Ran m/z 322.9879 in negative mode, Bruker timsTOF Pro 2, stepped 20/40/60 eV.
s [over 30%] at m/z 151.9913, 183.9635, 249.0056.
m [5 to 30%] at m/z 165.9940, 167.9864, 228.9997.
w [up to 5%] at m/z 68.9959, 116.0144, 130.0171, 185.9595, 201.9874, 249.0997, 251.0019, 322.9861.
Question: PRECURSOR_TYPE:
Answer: [M-H]-
Question: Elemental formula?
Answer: C11H8ClF3N2O2S
Question: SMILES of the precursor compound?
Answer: O=C(CSc1nc2cc(Cl)ccc2o1)NCC(F)(F)F
